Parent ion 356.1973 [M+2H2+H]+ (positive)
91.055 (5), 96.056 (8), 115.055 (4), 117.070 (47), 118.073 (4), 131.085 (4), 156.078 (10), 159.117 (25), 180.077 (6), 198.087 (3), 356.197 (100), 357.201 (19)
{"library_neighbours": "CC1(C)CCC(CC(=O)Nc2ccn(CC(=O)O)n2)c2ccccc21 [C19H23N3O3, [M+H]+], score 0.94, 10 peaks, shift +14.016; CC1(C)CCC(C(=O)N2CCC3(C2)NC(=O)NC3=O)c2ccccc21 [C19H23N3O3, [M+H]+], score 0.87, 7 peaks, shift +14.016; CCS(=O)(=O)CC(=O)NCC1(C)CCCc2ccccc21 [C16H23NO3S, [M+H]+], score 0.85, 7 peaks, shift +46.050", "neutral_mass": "351.1583", "formula": "C20H21N3O3", "precursor_ion": "C20H26N3O3+", "fragments": "117.070 C9H9+; 91.055 C7H7+", "diagnostic_ions": "91.055 = benzyl/tropylium", "groups": "amide, benzene ring, furan, pyrazole", "smiles": "CCCc1ccc(-c2cc(NC(=O)c3occ4c3CCOC4)[nH]n2)cc1", "instrument": "Bruker timsTOF Pro 2", "collision_energy": "stepped 20/40/60 eV", "ccs": "184.3"}
